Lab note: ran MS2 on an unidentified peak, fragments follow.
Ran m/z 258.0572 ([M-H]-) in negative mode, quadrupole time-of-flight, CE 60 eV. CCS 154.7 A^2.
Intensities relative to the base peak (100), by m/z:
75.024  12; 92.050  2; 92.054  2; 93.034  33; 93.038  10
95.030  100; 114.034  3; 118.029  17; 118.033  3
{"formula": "C14H10FNO3", "smiles": "O=C(O)c1ccc(NC(=O)c2ccc(F)cc2)cc1", "name": "4-(4-fluorobenzamido)benzoic acid"}
